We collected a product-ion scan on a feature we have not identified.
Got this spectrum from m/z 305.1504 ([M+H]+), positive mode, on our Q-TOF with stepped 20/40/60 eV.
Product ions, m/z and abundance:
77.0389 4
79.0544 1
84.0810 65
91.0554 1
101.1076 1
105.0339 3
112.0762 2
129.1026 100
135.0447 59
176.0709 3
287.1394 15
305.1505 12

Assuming [M+H]+, what neutral mass results? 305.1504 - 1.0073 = 304.1431 Da.
Filtering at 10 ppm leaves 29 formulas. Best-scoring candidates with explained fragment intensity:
C9H20N8O2S +0.4 ppm, 100%
C16H20N2O4 +2.7 ppm, 100%
C10H21N6O3P +6.1 ppm, 99%
C9H17FN8O3 +7.8 ppm, 100%
C11H18F2N6O2 -9.2 ppm, 93%
Coverage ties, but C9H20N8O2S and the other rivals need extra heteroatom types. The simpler C16H20N2O4 is right (+2.7 ppm; RDBE 8).
Which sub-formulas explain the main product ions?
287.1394 C16H19N2O3+, loss of water (H2O)
135.0447 C8H7O2+, loss of C8H14N2O2; methylenedioxybenzyl or methoxybenzoyl
129.1026 C6H13N2O+, loss of C10H8O3
84.0810 C5H10N+, loss of C11H11NO4
77.0389 C6H5+, loss of C10H16N2O4; phenyl
Substructures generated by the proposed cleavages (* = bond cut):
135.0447 *Cc1ccc2c(c1)OCO2
129.1026 *NC1CCCCNC1=O
The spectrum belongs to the C16H20N2O4 compound c1cc(CCC(=O)NC2CCCCNC2=O)cc2c1OCO2.
